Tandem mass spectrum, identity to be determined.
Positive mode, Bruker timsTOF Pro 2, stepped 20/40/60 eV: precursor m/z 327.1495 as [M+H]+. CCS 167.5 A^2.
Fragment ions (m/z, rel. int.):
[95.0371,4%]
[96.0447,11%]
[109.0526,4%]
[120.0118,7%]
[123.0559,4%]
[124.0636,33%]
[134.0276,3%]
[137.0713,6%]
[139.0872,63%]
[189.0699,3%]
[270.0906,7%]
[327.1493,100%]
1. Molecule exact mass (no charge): 326.1413
2. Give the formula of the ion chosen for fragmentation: C14H23N4O3S+
3. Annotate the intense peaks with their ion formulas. 270.0906 C11H16N3O3S+; 139.0872 C7H11N2O+; 137.0713 C7H9N2O+; 134.0276 C4H8NO2S+; 124.0636 C6H8N2O+; 123.0559 C6H7N2O+; 120.0118 C3H6NO2S+; 96.0447 C5H6NO+
4. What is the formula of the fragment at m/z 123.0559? C6H7N2O+
5. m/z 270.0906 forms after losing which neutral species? C3H7N
6. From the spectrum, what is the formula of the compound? C14H22N4O3S
7. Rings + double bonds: 6
8. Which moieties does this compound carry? aniline nitrogen; sulfonamide; pyridine; pyrrolidine
9. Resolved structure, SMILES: CN(C)c1ncccc1OC1CCN(S(=O)(=O)N2CCC2)C1
